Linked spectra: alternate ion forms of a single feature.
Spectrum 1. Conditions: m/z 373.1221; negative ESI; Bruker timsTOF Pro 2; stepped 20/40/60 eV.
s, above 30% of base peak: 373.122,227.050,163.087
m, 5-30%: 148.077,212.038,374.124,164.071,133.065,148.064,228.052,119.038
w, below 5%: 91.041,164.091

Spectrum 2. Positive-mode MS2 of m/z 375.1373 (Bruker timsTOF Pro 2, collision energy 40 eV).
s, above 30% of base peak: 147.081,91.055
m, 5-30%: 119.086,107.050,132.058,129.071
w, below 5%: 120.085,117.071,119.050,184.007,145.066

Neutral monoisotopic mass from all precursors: 374.1294 from 373.1221 as [M-H]-, 374.1300 from 375.1373 as [M+H]+.
formula	C19H22N2O4S
fragments	from the [M-H]- precursor, 227.050 C9H11N2O3S-; 212.038 C9H10NO3S-; 148.077 C9H10NO-; 133.065 C9H9O-
smiles	c1(S(=O)(=O)NCC2CCOc3ccccc32)ccc(C(=O)N(C)C)cc1
